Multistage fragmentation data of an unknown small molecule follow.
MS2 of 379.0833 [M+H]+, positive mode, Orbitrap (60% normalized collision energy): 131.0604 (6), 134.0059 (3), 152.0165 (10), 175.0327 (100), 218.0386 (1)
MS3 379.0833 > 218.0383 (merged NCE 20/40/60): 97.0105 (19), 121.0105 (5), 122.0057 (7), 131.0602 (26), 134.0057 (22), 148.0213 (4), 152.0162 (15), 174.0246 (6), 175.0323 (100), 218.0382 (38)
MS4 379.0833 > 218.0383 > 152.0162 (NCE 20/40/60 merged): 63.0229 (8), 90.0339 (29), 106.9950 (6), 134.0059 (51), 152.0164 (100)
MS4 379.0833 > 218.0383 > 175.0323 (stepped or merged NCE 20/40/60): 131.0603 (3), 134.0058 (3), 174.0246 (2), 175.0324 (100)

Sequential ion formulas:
C17H14F3N4OS+ -(C7H6F3N)-> C10H8N3OS+ -(CHNO)-> C9H7N2S+
Question: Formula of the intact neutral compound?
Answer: C17H13F3N4OS
Question: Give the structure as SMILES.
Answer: O=C(NCc1nccnc1-c1ccsc1)Nc1ccc(C(F)(F)F)cc1
